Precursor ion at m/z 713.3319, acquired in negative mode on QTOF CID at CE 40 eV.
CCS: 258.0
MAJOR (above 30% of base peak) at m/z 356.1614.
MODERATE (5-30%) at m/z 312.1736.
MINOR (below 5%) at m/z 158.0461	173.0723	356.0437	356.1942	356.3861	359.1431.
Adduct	[2M-H]-
Neutral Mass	357.1689
Formula	C19H23N3O4
Fragments	356.1614 C19H22N3O4-, 312.1736 C18H22N3O2-, 173.0723 C10H9N2O-
Smiles	COc1ccc(-n2ccc(C(=O)N3CCCCC3CCC(=O)O)n2)cc1
